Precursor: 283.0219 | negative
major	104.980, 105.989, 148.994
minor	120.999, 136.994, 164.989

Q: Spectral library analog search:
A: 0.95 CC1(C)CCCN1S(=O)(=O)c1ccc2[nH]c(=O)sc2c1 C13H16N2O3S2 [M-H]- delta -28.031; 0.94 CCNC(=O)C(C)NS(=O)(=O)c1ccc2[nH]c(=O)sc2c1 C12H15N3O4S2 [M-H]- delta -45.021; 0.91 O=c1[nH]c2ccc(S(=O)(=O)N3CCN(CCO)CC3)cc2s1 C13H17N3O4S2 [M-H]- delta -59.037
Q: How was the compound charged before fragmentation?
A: [M-H]-
Q: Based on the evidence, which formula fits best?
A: C11H12N2O3S2
Q: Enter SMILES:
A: CC1(NS(=O)(=O)c2ccc3[nH]c(=O)sc3c2)CC1
Q: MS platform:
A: Bruker timsTOF Pro 2
Q: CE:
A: 60 eV
Q: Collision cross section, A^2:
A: 159.3
